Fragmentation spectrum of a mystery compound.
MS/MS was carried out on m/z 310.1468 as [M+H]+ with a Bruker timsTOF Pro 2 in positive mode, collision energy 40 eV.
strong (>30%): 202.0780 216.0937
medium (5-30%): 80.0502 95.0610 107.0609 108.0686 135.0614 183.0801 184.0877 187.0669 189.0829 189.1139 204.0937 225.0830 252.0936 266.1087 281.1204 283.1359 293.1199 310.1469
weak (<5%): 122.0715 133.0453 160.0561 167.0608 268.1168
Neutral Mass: 309.1390
Precursor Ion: C17H17FN5+
Fragments: 216.0937 C12H11FN3+; 204.0937 C11H11FN3+; 202.0780 C11H9FN3+
Formula: C17H16FN5
Rdbe: 12
Groups: aniline nitrogen, benzene ring, pyrimidine, aryl fluoride
Smiles: Cc1cc(CNc2ncc(C)c(-c3ccccc3F)n2)ncn1
